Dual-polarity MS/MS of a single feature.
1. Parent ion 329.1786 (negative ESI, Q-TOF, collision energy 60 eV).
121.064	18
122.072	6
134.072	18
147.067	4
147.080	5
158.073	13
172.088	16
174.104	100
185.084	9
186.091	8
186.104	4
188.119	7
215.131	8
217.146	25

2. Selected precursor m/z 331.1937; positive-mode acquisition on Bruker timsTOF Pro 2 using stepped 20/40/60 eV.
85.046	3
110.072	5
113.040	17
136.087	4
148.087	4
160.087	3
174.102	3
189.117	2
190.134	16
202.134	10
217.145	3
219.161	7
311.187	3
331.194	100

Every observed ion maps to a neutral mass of 330.1859 from 329.1786 as [M-H]-; 330.1864 from 331.1937 as [M+H]+.
{"formula": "C18H23FN4O", "fragments": "from the [M-H]- precursor, 217.146 C12H17N4-; 174.104 C10H12N3-; 172.088 C10H10N3-; 134.072 C7H8N3-; 121.064 C8H9O-", "smiles": "C1CCC1=C(F)C(=O)N1CC(c2nc(C3CC3)n[nH]2)C(C2CC2)C1"}
